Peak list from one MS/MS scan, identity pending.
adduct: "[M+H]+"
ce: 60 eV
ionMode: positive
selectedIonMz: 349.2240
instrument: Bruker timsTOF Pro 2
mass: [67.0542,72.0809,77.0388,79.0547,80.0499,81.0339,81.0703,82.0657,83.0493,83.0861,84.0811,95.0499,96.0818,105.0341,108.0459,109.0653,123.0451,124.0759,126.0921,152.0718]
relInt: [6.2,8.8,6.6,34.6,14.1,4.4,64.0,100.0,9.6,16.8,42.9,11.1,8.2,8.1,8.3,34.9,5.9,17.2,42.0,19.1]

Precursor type [M+H]+; M(neutral) = 349.2240 - 1.0073 = 348.2167 Da.
Accurate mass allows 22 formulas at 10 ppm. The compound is C18H28N4O3 (+1.7 ppm, 7 rings plus double bonds).
The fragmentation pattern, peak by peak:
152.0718 C8H10NO2+, loss of C10H19N3O
126.0921 C7H12NO+, loss of C11H17N3O2
124.0759 C7H10NO+, loss of C11H19N3O2
109.0653 C7H9O+, loss of C11H20N4O2
84.0811 C5H10N+, loss of C13H19N3O3; tetrahydropyridinium (piperidine type)
83.0861 C6H11+, loss of C12H18N4O3
82.0657 C5H8N+, loss of C13H21N3O3
81.0703 C6H9+, loss of C12H20N4O3
79.0547 C6H7+, loss of C12H22N4O3
Result: 4-(carbamoylmethyl)-N-[2-(furan-2-yl)-2-(pyrrolidin-1-yl)ethyl]piperidine-1-carboxamide | C18H28N4O3 | NC(=O)CC1CCN(C(=O)NCC(c2ccco2)N2CCCC2)CC1
